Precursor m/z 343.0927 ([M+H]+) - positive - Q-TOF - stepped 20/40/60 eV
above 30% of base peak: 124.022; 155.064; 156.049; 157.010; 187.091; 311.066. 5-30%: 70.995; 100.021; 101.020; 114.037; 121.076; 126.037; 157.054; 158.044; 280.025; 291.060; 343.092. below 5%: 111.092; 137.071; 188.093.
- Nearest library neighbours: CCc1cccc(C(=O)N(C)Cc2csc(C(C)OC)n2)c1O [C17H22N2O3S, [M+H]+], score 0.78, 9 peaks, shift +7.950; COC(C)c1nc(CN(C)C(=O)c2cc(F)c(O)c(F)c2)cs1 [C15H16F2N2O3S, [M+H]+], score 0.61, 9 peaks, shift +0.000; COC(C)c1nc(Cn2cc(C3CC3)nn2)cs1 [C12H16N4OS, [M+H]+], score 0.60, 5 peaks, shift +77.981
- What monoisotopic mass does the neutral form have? 342.0850
- Which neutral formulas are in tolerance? C15H16F2N2O3S (+1.3 ppm), C10H11F5N6O2 (-2.8 ppm), C12H15ClN6O4 (+3.2 ppm), C11H12F2N8OS (+9.2 ppm); 105 CHNOPSFCl formulas within 10 ppm
- What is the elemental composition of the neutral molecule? C15H16F2N2O3S
- Structure, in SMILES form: COC(C)c1nc(CN(C)C(=O)c2c(O)cc(F)cc2F)cs1
